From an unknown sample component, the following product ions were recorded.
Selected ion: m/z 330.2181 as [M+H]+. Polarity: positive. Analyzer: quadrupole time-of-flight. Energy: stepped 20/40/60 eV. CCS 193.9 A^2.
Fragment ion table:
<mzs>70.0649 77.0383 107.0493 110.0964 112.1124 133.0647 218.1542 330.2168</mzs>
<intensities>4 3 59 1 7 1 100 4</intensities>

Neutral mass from [M+H]+: 330.2181 - 1.0073 = 329.2108 Da.
Elemental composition C19H27N3O2 (+1.5 ppm, RDBE 8), picked from 19 formulas within 10 ppm.
Interpreting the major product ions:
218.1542 C14H20NO+, loss of C5H8N2O
112.1124 C7H14N+, loss of C12H14N2O2
107.0493 C7H7O+, loss of C12H21N3O; hydroxybenzyl
77.0383 C6H5+, loss of C13H23N3O2; phenyl
70.0649 C4H8N+, loss of C15H20N2O2
Cleaved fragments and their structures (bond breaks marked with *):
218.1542 *CN1CCC(CCc2ccc(O)cc2)CC1
107.0493 *Cc1ccc(O)cc1
77.0383 *c1ccc(*)cc1
Final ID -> CC(C)c1nnc(CN2CCC(CCc3ccc(O)cc3)CC2)o1 | C19H27N3O2
